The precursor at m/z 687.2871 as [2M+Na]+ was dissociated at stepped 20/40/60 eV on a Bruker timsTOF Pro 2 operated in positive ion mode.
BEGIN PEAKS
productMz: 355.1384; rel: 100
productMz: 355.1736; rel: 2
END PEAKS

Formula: C16H20N4O4
